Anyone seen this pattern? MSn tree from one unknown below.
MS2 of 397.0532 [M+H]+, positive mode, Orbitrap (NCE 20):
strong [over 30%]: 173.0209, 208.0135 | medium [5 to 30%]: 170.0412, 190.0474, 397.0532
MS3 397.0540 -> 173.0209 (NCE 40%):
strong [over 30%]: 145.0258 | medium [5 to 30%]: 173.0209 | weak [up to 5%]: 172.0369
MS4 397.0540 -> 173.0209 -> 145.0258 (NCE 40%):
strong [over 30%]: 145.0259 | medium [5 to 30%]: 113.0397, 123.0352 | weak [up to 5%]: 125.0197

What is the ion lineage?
C16H12ClF6N2O+ -(C8H8ClF3N2)-> C8H4F3O+ -(CO)-> C7H4F3+
FORMULA: C16H11ClF6N2O
CLASS: Benzenoids > Benzene and substituted derivatives > Trifluoromethylbenzenes
NAME: Fluopyram
SMILES: O=C(NCCc1ncc(C(F)(F)F)cc1Cl)c1ccccc1C(F)(F)F
